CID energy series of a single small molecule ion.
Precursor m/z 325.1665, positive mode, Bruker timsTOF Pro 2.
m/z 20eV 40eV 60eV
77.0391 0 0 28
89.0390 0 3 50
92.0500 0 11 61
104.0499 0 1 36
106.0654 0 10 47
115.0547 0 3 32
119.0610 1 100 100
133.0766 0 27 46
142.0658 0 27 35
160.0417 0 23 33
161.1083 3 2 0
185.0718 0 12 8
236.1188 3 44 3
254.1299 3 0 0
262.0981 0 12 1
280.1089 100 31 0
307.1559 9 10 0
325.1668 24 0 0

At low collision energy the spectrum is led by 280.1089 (C16H14N3O2+); at high energy, 119.0610 (C7H7N2+) takes over.
{"adduct": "[M+H]+", "formula": "C18H20N4O2", "smiles": "CCNC(=O)c1ccc(C)c(NC(=O)c2ccnc(C3CC3)n2)c1"}
